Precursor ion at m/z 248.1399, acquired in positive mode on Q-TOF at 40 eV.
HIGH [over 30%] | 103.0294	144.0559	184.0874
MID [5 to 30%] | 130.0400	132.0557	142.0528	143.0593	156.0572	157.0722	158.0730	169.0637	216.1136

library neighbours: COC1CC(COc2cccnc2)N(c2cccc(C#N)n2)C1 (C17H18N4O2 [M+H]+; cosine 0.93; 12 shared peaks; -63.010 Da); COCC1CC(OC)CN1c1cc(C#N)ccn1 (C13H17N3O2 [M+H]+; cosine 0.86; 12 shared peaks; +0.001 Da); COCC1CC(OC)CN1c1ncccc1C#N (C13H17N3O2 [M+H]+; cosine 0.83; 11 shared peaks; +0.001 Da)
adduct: [M+H]+
neutral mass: 247.1321
formula: C13H17N3O2
smiles: COCC1CC(OC)CN1c1ccc(C#N)cn1
